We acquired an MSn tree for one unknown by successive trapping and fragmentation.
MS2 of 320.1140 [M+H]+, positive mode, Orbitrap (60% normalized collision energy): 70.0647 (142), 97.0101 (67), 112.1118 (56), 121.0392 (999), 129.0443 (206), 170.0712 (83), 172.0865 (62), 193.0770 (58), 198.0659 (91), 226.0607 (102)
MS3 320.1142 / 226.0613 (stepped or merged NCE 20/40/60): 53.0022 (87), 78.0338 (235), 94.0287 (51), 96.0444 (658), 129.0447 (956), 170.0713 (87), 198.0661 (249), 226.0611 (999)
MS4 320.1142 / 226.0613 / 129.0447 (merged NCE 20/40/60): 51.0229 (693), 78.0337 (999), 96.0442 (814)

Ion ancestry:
C17H14N5O2+, minus C5H6N2 gives C12H8N3O2+
formula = C17H13N5O2
smiles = Cn1c(C(=O)Nc2cccnc2)cc2c(=O)n3ccccc3nc21
